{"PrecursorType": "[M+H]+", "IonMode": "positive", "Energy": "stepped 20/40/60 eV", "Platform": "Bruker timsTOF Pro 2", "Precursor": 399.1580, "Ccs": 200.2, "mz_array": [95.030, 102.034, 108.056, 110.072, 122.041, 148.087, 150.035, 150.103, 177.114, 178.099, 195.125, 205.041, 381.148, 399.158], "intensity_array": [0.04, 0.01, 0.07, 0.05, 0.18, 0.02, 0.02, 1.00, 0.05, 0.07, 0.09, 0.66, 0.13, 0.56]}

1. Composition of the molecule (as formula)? C19H19FN6O3
2. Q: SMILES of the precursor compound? Cn1cc(N2CCCC(NC(=O)c3nn(-c4ccccc4F)cc3O)C2=O)cn1
